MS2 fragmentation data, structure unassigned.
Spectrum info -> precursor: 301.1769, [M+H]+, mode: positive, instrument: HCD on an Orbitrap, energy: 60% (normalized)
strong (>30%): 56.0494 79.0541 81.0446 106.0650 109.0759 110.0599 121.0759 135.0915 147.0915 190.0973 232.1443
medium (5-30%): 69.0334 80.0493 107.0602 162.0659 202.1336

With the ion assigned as [M+H]+, the free molecule has mass 301.1769 - 1.0073 = 300.1696.
10 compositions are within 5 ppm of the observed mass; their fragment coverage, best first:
C15H20N6O -0.8 ppm, 100%
C12H21FN6O2 -4.6 ppm, 79%
C14H24N2O5 +3.7 ppm, 61%
C15H28N2S2 +0.8 ppm, 48%
C7H22ClFN10 -1.7 ppm, 33%
Formula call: C15H20N6O | -0.8 ppm | RDBE 9
Observed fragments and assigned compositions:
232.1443 C13H18N3O+, loss of C2H3N3
190.0973 C10H12N3O+, loss of C5H9N3
135.0915 C8H11N2+, loss of C7H10N4O
110.0599 C6H8NO+, loss of C9H13N5
106.0650 C7H8N+, loss of C8H13N5O
81.0446 C4H5N2+, loss of C11H16N4O
56.0494 C3H6N+, loss of C12H15N5O
These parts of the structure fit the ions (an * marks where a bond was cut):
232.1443 *CCCC(=O)N1CCn2nc(C3CC3)cc2C1
190.0973 *C(=O)N1CCn2nc(C3CC3)cc2C1
So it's O=C(CCCn1cncn1)N1CCn2nc(C3CC3)cc2C1, which fits C15H20N6O.
